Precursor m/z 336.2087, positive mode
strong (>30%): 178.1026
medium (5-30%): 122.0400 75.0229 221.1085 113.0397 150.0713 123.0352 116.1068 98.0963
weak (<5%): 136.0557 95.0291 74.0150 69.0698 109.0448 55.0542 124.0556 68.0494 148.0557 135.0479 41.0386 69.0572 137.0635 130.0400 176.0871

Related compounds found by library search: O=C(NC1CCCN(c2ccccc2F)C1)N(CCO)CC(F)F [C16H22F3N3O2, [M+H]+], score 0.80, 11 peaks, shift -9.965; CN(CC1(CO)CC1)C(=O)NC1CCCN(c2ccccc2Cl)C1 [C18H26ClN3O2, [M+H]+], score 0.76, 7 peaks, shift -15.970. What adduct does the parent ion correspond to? [M+H]+. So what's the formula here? C18H26FN3O2. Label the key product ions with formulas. 221.1085 C12H14FN2O+, 178.1026 C11H13FN+, 150.0713 C9H9FN+, 136.0557 C8H7FN+, 122.0400 C7H5FN+, 116.1068 C6H14NO+, 98.0963 C6H12N+, 75.0229 C6H3+. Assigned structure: CC(O)C1CCN(C(=O)NC2CCCN(c3ccccc3F)C2)C1. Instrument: Orbitrap ID-X, MSn scans merged into one pseudo-MS2. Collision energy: NCE 20/30/40/60 merged.
